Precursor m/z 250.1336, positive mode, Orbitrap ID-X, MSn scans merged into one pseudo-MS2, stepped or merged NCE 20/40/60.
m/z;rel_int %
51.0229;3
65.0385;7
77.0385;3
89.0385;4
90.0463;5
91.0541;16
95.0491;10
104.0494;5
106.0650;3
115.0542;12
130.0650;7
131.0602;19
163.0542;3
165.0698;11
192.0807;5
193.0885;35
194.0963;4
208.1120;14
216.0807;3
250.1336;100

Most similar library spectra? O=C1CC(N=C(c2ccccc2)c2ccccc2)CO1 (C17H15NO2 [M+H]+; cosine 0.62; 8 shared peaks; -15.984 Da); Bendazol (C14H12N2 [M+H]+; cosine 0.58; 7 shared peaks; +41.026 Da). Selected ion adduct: [M+H]+. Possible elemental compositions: C6H13F2N9 (+0.5 ppm), C16H15N3 (-1.1 ppm), C8H19N5O2S (+1.5 ppm); 4 CHNOPSFCl formulas within 5 ppm. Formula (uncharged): C16H15N3. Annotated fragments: 193.0885 C14H11N+, 131.0602 C8H7N2+, 91.0541 C7H7+. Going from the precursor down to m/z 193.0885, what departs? C2H5N2. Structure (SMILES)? NC1=NCC2c3ccccc3Cc3ccccc3N12. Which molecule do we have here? epinastine.
